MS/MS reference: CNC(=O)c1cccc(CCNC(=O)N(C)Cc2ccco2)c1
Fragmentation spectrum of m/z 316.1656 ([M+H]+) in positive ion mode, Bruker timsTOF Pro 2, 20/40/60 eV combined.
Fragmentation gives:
81.0339 100 C5H5O+
112.0762 13 C6H10NO+
174.0561 3 C10H8NO2+
205.0977 12 C11H13N2O2+
259.1444 4 C15H19N2O2+
285.1240 4 C16H17N2O3+
CCS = 167.9
